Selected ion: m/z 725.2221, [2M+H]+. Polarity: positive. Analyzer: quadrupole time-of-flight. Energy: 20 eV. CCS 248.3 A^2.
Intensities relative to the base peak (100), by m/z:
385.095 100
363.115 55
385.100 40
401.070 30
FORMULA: C18H16F2N2O4
FRAGMENTS: 363.115 C18H17F2N2O4+
RDBE: 11
